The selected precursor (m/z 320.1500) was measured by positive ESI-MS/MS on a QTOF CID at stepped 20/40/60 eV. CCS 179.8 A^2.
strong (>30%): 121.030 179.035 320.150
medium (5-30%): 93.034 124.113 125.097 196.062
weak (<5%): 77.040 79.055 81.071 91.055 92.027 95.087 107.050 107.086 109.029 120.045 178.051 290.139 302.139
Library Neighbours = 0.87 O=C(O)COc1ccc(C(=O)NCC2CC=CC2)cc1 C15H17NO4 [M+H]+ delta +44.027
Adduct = [M+H]+
Neutral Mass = 319.1420
Formula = C17H21NO5
Fragments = 196.062 C9H10NO4+; 179.035 C9H7O4+; 125.097 C8H13O+; 121.030 C7H5O2+; 93.034 C6H5O+
Diagnostic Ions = 77.040 = phenyl
Smiles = CC1(NC(=O)c2ccc(OCC(=O)O)cc2)CCOC1C1CC1
